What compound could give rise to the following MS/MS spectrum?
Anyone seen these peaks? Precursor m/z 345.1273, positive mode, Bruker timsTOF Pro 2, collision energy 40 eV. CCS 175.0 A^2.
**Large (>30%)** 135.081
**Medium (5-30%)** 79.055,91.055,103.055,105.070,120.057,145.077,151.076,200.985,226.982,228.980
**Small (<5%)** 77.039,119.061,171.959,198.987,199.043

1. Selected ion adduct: [M+H]+
2. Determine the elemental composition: C18H20N2O3S
3. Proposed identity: 1-(4-methoxy-2,5-dimethylbenzenesulfonyl)-2-phenyl-4,5-dihydro-1H-imidazole
4. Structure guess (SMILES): COc1cc(C)c(S(=O)(=O)N2CCN=C2c2ccccc2)cc1C
